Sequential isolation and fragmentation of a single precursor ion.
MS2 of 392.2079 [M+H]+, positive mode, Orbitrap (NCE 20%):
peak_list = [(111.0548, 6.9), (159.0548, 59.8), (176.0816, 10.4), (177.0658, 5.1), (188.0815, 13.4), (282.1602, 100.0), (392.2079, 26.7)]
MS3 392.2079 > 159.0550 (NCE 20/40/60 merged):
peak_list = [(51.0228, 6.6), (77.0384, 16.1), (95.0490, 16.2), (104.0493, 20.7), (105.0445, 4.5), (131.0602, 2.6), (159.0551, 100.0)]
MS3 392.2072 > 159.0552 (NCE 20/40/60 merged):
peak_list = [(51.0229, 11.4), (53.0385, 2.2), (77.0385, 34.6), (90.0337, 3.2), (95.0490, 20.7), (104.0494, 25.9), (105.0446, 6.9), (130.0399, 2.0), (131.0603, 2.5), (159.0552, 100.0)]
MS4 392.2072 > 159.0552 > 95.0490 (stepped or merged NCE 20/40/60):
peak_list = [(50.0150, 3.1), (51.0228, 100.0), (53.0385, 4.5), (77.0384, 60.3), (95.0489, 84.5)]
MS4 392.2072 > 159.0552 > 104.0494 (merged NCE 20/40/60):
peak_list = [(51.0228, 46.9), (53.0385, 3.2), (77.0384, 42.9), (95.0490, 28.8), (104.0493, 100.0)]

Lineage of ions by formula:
C22H26N5O2+ -(C13H19N3O)-> C9H7N2O+ -(C3N2)-> C6H7O+
C22H26N5O2+ -(C13H19N3O)-> C9H7N2O+ -(C2HNO)-> C7H6N+
1. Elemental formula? C22H25N5O2
2. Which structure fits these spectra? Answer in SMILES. Cc1cnc(OCC23CCCC2CN(C(=O)c2nn(C)c4ccccc24)C3)nc1
